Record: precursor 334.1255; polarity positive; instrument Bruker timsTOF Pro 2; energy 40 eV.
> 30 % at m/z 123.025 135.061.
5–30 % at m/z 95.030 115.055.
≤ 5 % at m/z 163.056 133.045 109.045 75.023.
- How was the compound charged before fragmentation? [M+H]+
- Neutral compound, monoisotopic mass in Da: 333.1176
- Chemical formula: C18H17F2NO3
- Give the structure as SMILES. COC(=O)C(CNC(=O)c1ccc(F)cc1)Cc1ccc(F)cc1
- Putative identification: methyl 3-[(4-fluorophenyl)formamido]-2-[(4-fluorophenyl)methyl]propanoate
